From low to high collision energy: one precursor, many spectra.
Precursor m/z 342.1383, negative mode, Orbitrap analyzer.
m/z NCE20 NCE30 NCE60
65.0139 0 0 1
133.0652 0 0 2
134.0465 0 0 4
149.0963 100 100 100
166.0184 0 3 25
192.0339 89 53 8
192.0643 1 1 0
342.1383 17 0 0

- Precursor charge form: [M-H]-
- Chemical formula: C17H21N5OS
- Deduced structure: Cc1ccc(C(C)C)c(OCCSc2nc3ncnc(N)c3[nH]2)c1
